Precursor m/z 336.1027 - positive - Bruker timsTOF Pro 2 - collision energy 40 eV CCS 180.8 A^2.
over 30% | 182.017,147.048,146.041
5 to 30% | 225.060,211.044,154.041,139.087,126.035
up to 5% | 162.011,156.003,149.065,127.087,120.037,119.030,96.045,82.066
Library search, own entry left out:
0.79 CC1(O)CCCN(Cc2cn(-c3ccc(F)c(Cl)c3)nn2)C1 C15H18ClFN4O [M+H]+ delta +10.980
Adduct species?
[M+H]+
Which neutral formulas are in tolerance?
C9H23Cl2N5O2S (+1.4 ppm), C15H15ClFN5O (+1.5 ppm), C13H14FN7OS (-3.1 ppm), C16H10FN7O (+7.0 ppm), C9H18N7O3PS (+7.4 ppm); 77 CHNOPSFCl formulas within 10 ppm
Based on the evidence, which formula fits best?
C15H15ClFN5O
Record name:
{[1-(3-chloro-4-fluorophenyl)-1H-1,2,3-triazol-4-yl]methyl}(methyl)[(5-methyl-1,2-oxazol-3-yl)methyl]amine
What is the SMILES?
Cc1cc(CN(C)Cc2cn(-c3ccc(F)c(Cl)c3)nn2)no1
